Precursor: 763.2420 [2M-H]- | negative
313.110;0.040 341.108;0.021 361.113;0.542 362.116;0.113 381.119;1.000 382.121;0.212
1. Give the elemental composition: C17H17F3N4O3
2. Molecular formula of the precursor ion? C34H33F6N8O6-
3. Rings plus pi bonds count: 10
4. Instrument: Bruker timsTOF Pro 2
5. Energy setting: 20/40/60 eV combined
6. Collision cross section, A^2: 269.1
